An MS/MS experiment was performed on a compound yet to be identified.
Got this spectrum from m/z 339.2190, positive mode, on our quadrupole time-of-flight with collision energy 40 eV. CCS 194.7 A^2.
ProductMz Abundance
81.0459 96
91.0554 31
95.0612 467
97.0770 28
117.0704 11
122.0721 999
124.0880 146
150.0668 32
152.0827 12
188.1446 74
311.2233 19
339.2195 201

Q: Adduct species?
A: [M+H]+
Q: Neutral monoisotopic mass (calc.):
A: 338.2107
Q: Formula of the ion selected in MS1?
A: C20H27N4O+
Q: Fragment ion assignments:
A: 124.0880 C6H10N3+; 122.0721 C6H8N3+; 95.0612 C5H7N2+
Q: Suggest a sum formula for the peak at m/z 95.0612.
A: C5H7N2+
Q: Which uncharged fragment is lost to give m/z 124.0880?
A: C14H17NO
Q: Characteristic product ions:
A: 91.0554 = benzyl/tropylium
Q: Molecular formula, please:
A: C20H26N4O
Q: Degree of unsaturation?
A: 10
Q: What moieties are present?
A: amide; aniline nitrogen; benzene ring; piperidine; pyrimidine
Q: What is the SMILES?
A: CNc1nc(C)cc(C(=O)N2CCC(CCc3ccccc3)CC2)n1
Q: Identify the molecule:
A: N,4-dimethyl-6-[4-(2-phenylethyl)piperidine-1-carbonyl]pyrimidin-2-amine
